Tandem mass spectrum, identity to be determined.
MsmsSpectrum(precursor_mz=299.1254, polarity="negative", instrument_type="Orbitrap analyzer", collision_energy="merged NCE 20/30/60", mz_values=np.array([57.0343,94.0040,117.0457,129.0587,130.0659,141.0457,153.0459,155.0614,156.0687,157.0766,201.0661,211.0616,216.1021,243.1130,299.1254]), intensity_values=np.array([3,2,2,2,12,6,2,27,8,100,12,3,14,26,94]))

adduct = [M-H]-
formula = C14H16N6O2
smiles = CC1=C(C(=O)OC(C)C)C(c2cccnc2)n2nnnc2N1
